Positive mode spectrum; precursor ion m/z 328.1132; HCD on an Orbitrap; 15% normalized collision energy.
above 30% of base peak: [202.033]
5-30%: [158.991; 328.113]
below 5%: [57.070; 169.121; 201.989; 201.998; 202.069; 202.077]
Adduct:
[M+H]+
Exact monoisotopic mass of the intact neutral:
327.1053
What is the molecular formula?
C14H18FN3O3S
Proposed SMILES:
CN(Cc1noc(C(C)(C)C)n1)S(=O)(=O)c1ccc(F)cc1
